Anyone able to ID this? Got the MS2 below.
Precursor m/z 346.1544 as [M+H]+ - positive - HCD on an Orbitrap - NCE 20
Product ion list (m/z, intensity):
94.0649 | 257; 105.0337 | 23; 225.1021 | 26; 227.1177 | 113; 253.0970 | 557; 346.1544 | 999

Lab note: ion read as [M+H]+, so M = 346.1544 - 1.0073 = 345.1471 Da.
How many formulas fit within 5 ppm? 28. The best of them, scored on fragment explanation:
C11H17F2N9O2 -0.6 ppm, 100%
C21H19N3O2 -1.7 ppm, 100%
C12H21FN7O2P -2.1 ppm, 100%
C13H21ClFN7O -2.6 ppm, 100%
Fragment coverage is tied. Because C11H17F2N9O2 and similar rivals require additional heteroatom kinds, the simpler C21H19N3O2 is chosen (-1.7 ppm; RDBE 14).
MS2 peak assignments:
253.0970 C15H13N2O2+, loss of C6H7N
227.1177 C14H15N2O+, loss of C7H5NO
94.0649 C6H8N+, loss of C15H12N2O2
What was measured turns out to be Cc1cc(NC(=O)Nc2ccccc2)ccc1NC(=O)c1ccccc1, i.e. C21H19N3O2.
